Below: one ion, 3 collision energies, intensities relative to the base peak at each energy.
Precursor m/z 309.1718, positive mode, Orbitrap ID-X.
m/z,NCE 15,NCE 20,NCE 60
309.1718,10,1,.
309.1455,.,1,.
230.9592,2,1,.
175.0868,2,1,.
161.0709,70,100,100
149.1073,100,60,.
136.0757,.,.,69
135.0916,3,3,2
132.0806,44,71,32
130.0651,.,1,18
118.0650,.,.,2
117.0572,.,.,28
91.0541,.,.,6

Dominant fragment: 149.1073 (C9H13N2+) at low energy, 161.0709 (C9H9N2O+) at high energy.
Adduct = [M+H]+
Fragments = 161.0709 C9H9N2O+; 149.1073 C9H13N2+; 132.0806 C9H10N+; 130.0651 C9H8N+; 117.0572 C8H7N+
Formula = C18H20N4O
Smiles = n1c(NC(=O)NC(c2ccccn2)C2CC2)ccc2c1CCC2
